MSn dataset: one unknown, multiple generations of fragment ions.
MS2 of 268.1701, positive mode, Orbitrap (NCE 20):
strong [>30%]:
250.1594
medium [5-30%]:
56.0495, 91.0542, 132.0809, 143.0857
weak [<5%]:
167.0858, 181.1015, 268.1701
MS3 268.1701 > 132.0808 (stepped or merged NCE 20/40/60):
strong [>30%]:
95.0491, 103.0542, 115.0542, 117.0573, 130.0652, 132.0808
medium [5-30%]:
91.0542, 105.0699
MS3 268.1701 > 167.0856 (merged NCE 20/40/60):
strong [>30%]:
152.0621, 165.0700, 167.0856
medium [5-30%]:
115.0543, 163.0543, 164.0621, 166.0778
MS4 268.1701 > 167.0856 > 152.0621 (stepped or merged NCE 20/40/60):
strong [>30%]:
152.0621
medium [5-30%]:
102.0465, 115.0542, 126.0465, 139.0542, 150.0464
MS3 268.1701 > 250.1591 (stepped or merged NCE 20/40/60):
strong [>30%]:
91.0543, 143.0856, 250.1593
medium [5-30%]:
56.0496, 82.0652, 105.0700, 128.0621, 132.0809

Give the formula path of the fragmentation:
C18H22NO+ -(C9H12O)-> C9H10N+
C18H22NO+ -(C5H11NO)-> C13H11+ -(CH3)-> C12H8+
C18H22NO+ -(H2O)-> C18H20N+
In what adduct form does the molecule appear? [M+H]+
What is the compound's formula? C18H21NO
Q: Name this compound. Azacyclonol
What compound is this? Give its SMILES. OC(c1ccccc1)(c1ccccc1)C1CCNCC1
